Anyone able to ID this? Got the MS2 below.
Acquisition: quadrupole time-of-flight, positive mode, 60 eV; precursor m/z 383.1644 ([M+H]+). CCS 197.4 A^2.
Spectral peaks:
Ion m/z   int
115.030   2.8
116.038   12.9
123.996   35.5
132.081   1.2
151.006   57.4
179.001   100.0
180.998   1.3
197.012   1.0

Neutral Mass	382.1560
Formula	C21H23ClN4O
Smiles	Cc1ccc(C(CNC(=O)c2cc3cc(Cl)ccn3n2)N2CCCC2)cc1
